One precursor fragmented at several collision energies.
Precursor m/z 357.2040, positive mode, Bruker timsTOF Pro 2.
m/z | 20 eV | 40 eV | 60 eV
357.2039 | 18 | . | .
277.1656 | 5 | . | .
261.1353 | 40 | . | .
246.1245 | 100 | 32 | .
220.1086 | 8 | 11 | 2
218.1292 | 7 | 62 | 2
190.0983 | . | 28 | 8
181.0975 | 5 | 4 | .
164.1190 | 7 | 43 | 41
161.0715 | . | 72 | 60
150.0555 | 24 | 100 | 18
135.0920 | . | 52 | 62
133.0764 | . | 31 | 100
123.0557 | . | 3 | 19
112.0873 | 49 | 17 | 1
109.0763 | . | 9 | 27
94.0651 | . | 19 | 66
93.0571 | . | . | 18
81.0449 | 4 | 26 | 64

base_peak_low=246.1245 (C13H16N3O2+); base_peak_high=133.0764 (C8H9N2+)
Adduct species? [M+H]+. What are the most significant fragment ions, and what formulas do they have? 261.1353 C13H17N4O2+; 246.1245 C13H16N3O2+; 220.1086 C11H14N3O2+; 218.1292 C12H16N3O+; 190.0983 C10H12N3O+; 164.1190 C9H14N3+; 161.0715 C9H9N2O+; 150.0555 C8H8NO2+. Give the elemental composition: C18H24N6O2. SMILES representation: Cc1c(C2C(C(=O)N(C)Cc3ncc[nH]3)CC(=O)N2C2CC2)cnn1C.
